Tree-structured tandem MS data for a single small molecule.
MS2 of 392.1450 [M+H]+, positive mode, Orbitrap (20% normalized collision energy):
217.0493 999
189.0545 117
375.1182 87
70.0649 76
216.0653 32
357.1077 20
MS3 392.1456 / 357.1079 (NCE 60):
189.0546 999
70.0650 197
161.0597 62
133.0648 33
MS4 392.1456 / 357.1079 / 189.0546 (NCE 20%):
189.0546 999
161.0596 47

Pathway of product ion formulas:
C18H22N3O7+, minus H5NO gives C18H17N2O6+, minus C7H8N2O3 gives C11H9O3+
formula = C18H21N3O7
smiles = C(=O)(Cc1c(C)c2ccc(O)cc2oc1=O)NC(CCCNC(N)=O)C(=O)O
name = EiM07-20341
